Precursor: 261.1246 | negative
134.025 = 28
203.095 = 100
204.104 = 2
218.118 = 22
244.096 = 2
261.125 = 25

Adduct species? [M-H]-
Best-fit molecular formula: C14H18N2O3
Which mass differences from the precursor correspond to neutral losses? CHNO (isocyanic acid) to 218.118
Deduced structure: NC(=O)COc1ccc(NC(=O)C2CCCC2)cc1
MS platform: Bruker timsTOF Pro 2
CE: 20 eV
CCS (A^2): 170.1
